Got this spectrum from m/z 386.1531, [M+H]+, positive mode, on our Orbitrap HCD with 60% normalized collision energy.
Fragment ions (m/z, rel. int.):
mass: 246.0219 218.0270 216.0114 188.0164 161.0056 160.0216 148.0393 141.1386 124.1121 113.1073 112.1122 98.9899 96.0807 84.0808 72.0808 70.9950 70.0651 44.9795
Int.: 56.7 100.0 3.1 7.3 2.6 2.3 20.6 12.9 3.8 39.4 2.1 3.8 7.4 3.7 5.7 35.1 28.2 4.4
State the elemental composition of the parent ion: C20H24N3O3S+. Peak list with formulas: 246.0219 C12H8NO3S+, 218.0270 C11H8NO2S+, 141.1386 C8H17N2+, 113.1073 C6H13N2+, 70.0651 C4H8N+. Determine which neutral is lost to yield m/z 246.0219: C8H16N2. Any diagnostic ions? 70.0651 = pyrrolinium (proline/pyrrolidine immonium). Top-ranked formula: C20H23N3O3S. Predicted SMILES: O=C(Cc1csc(-c2ccc3c(c2)OCO3)n1)N1CCC(N2CCCC2)C1.
